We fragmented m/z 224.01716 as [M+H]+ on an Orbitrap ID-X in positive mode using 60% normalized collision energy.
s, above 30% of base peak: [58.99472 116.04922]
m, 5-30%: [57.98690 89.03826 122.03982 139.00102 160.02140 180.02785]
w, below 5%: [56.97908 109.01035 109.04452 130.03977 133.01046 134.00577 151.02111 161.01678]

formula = C10H6FNO2S
groups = carboxylic acid; benzene ring; thiazole; aryl fluoride
smiles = O=C(O)c1cnc(-c2ccccc2F)s1
